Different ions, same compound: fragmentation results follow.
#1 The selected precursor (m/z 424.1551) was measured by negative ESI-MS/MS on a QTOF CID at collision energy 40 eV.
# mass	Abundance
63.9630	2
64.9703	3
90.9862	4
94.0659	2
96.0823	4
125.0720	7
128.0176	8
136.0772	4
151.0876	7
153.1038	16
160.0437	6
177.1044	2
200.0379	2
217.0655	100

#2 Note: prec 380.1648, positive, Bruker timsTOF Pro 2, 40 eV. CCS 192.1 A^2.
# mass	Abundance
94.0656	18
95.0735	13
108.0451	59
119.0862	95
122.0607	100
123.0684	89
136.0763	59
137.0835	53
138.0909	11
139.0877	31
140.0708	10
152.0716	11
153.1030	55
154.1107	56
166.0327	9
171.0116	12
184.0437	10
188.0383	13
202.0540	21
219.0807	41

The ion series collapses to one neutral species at 379.1569 from 424.1551 as [M+HCOO]-, 379.1575 from 380.1648 as [M+H]+.
Question: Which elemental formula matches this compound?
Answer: C18H25N3O4S
Question: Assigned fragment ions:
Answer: from the [M+H]+ precursor, 136.0763 C8H10NO+, 123.0684 C7H9NO+, 122.0607 C7H8NO+, 119.0862 C9H11+, 108.0451 C6H6NO+
Question: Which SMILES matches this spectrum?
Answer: CCc1cccc(CNC(=O)N2CC3(C2)C(C(=O)NC)CCS3(=O)=O)c1
